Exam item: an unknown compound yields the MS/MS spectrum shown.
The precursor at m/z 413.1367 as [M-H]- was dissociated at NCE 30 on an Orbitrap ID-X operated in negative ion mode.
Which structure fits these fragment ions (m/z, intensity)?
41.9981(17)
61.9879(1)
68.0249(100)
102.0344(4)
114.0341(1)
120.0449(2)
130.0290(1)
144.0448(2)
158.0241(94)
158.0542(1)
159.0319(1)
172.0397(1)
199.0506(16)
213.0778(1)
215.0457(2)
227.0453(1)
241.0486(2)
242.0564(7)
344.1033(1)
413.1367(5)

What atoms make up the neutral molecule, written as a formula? C22H18N6O3. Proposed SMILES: C(=O)(NCc1ccccc1Cn1cncn1)c1cc(-c2ccco2)nc2onc(C)c12.
